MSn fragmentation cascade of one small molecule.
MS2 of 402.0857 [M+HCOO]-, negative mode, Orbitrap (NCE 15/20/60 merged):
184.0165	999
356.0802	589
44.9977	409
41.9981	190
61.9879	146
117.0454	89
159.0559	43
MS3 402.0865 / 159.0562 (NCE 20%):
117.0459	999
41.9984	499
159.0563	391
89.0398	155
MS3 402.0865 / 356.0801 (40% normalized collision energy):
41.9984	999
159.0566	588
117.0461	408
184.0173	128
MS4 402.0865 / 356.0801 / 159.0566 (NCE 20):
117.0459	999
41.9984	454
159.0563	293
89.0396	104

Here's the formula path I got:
C19H17ClN3O5-, minus C10H10ClNO4 gives C9H7N2O-
C19H17ClN3O5-, minus CH2O2 gives C18H15ClN3O3-, minus C9H8ClNO2 gives C9H7N2O-
{"formula": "C18H16ClN3O3", "smiles": "COc1cc(Cl)cc(C(=O)NCCc2nnc(-c3ccccc3)o2)c1"}
